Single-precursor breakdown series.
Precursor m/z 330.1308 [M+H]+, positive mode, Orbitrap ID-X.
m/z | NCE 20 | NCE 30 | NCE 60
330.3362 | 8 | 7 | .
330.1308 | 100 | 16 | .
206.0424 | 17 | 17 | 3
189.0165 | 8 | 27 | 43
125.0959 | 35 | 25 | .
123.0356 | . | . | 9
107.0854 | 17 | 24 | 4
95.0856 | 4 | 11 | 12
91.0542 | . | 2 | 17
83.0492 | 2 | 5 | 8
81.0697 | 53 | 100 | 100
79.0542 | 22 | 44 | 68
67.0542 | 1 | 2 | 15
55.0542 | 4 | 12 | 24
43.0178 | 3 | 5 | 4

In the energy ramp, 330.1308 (C16H19F3NO3+) starts as the base peak and 81.0697 (C6H9+) ends as it.
{"fragments": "206.0424 C8H7F3NO2+, 189.0165 C8H4F3O2+, 125.0959 C8H13O+, 107.0854 C8H11+, 95.0856 C7H11+, 91.0542 C7H7+, 81.0697 C6H9+, 79.0542 C6H7+", "formula": "C16H18F3NO3", "smiles": "O=C(NC1CCC12CCOCC2)c1cccc(OC(F)(F)F)c1"}
